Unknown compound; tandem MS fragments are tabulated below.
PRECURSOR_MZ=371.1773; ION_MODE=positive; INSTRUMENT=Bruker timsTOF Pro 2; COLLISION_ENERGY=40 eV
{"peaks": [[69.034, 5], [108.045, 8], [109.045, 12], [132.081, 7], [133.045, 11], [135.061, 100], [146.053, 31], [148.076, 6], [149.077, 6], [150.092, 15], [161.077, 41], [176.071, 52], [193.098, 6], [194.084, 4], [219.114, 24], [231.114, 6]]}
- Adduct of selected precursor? [M+H]+
- Formula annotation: C21H23FN2O3
- SMILES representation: O=C(NC1CCOC(c2ccc(F)cc2)C1)C1CCOC1c1cccnc1
